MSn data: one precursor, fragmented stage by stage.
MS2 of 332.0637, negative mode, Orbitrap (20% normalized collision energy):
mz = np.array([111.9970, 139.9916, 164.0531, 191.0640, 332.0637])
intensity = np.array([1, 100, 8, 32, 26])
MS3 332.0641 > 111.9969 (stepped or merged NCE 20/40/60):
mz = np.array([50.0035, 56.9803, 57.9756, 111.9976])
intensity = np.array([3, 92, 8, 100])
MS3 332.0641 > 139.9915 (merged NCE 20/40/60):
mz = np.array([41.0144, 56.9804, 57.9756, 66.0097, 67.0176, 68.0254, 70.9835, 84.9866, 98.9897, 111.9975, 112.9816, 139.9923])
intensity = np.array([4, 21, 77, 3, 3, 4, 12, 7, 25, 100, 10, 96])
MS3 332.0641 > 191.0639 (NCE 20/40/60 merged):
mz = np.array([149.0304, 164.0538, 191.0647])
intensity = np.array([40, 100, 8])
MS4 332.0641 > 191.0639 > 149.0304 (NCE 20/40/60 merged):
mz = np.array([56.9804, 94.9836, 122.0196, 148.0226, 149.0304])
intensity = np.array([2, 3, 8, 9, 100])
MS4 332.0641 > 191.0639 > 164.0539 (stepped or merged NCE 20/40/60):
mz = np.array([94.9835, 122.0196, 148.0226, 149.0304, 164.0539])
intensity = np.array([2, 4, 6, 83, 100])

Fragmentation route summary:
C14H14N5OS2- -(C11H12N2OS)-> C3H2N3S-
C14H14N5OS2- -(C10H12N2S)-> C4H2N3OS-
C14H14N5OS2- -(C4H3N3OS)-> C10H11N2S- -(C2H4N)-> C8H7NS-
C14H14N5OS2- -(C4H3N3OS)-> C10H11N2S- -(CHN)-> C9H10NS-
1. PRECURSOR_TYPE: [M-H]-
2. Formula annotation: C14H15N5OS2
3. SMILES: CC1CCc2c(sc(NC(=O)CSc3ncn[nH]3)c2C#N)C1
